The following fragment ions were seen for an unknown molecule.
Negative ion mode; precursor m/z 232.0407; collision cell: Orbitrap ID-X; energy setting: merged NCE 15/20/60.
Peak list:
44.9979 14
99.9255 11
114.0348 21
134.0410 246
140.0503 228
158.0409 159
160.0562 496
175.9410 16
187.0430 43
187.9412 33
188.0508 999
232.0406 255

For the [M-H]- case the neutral comes to 232.0407 + 1.0073 = 233.0480 Da.
5 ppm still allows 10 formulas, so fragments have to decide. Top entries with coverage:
C6H9FN5O2P +0.8 ppm, 75%
C15H7NO2 +1.3 ppm, 58%
C12H8FNO3 -3.6 ppm, 97%
Fragment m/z 160.0562 (C10H7FN-) is derivable from C12H8FNO3 only; C6H9FN5O2P lacks the atoms for it.
Highest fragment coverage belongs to C12H8FNO3, which deviates by -3.6 ppm and has RDBE 9.
Formulas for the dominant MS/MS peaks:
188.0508 C11H7FNO-, loss of carbon dioxide (CO2)
187.0430 C11H6FNO-, loss of CHO2
160.0562 C10H7FN-, loss of C2O3
158.0409 C10H5FN-, loss of C2H2O3
140.0503 C10H6N-, loss of C2HFO3
The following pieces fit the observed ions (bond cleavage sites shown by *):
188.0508 *c1ccc(=O)n(-c2ccc(F)cc2)c1
187.0430 *c1ccc(=O)n(-c2ccc(F)cc2)c1
Conclusion: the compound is OC(=O)c1ccc(=O)n(-c2ccc(F)cc2)c1, formula C12H8FNO3.
